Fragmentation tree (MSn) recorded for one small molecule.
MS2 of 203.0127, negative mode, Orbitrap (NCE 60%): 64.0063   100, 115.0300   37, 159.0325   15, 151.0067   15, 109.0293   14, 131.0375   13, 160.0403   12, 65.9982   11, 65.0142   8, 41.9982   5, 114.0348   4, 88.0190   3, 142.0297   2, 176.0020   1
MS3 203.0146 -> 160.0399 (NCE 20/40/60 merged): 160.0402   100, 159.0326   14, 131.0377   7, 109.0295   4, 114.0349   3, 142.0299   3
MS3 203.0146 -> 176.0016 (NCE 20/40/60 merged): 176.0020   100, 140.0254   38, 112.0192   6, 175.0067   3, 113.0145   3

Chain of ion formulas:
C9H4ClN4- -(CHN)-> C8H3ClN3-
1. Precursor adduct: [M-H]-
2. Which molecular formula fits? C9H5ClN4
3. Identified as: cccp
4. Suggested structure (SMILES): N#CC(C#N)=NNc1cccc(Cl)c1
